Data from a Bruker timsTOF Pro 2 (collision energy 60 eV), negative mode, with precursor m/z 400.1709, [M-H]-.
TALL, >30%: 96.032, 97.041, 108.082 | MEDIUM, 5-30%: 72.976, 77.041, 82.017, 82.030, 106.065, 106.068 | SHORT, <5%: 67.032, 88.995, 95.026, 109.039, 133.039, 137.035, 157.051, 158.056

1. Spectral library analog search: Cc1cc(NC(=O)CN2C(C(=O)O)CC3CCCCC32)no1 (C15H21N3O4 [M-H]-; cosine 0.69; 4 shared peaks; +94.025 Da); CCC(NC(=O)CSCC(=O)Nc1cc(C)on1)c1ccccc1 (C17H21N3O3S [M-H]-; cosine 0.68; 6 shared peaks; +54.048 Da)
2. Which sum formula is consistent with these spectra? C21H27N3O3S
3. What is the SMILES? Cc1cc(NC(=O)CSCC(=O)NC(c2ccccc2)C2CCCCC2)no1
